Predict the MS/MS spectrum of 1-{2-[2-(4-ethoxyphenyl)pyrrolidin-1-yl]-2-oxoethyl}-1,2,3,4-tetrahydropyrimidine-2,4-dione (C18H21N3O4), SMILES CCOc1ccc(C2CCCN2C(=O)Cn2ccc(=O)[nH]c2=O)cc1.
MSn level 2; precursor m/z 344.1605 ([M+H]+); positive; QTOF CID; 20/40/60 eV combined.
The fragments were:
**Dominant (30-100%)** 70.065 [C4H8N+]; 82.029 [C4H4NO+]; 125.035 [C5H5N2O2+]; 147.081 [C10H11O+]; 153.030 [C6H5N2O3+]; 175.112 [C12H15O+]
**Intermediate (5-30%)** 91.054 [C7H7+]; 107.050 [C7H7O+]; 119.086 [C9H11+]; 129.070 [C10H9+]; 132.057; 177.036; 192.139 [C12H18NO+]; 222.088 [C10H12N3O3+]
**Minor (0-5%)** 77.039 [C6H5+]; 119.050 [C8H7O+]; 128.062 [C10H8+]; 131.050 [C9H7O+]; 145.065 [C10H9O+]; 344.162 [C18H22N3O4+]
Collision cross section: 178.2
